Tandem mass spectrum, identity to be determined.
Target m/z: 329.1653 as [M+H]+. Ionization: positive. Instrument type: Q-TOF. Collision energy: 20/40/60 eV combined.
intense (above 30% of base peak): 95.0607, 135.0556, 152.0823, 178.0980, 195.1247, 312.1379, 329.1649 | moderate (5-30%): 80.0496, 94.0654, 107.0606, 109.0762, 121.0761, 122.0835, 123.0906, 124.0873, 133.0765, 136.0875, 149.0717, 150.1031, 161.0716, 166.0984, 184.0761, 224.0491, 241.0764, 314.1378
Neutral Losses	H3N (ammonia) to 312.1379
Formula	C14H24N4O3S
Smiles	Cn1cc(C2CN(S(=O)(=O)CC(C)(C)C)CC2C(N)=O)cn1
